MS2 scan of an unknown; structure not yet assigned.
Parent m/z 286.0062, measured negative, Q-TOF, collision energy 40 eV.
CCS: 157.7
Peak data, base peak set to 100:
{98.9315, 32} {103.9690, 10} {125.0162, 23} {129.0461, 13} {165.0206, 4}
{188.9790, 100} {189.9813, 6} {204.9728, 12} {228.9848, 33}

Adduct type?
[M-H]-
Molecular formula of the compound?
C10H10ClN3O3S
Deduced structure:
Cc1ccc(Cl)c(S(=O)(=O)Nc2nonc2C)c1
